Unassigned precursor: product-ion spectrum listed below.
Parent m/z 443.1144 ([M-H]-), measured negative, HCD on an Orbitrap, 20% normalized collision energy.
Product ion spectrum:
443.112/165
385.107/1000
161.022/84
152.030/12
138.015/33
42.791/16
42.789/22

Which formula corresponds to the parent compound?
C21H23F3O5S
Can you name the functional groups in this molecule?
carboxylic acid, thioether, benzene ring, trifluoromethyl
Assigned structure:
CCOC(COc1ccc(C(F)(F)F)cc1)CSc1ccc(OCC(=O)O)c(C)c1
Name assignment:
Seladelpar
